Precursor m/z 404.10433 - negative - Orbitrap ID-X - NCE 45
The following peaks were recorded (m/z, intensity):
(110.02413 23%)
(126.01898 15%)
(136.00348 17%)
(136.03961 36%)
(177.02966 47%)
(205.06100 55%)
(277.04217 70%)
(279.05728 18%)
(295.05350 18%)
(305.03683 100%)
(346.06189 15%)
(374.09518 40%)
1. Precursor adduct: [M-H]-
2. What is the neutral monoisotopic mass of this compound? 405.1136
3. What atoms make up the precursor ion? C19H16F2N3O5-
4. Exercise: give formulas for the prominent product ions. 374.09518 C18H14F2N3O4-, 205.06100 C10H9N2O3-, 177.02966 C8H5N2O3-, 136.03961 C7H6NO2-, 136.00348 C6H2NO3-, 110.02413 C5H4NO2-
5. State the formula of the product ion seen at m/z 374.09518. C18H14F2N3O4-
6. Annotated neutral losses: CH2O (formaldehyde) to 374.09518
7. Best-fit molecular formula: C19H17F2N3O5
8. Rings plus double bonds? 12
9. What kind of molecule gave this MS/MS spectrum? Organoheterocyclic compounds > Pyridines and derivatives > Pyridinecarboxylic acids and derivatives
10. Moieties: amide; lactam; benzene ring; pyridine; aryl fluoride
11. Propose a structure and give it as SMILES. CC1COC2Cn3cc(C(=O)NCc4ccc(F)cc4F)c(=O)c(O)c3C(=O)N12
12. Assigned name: Cabotegravir
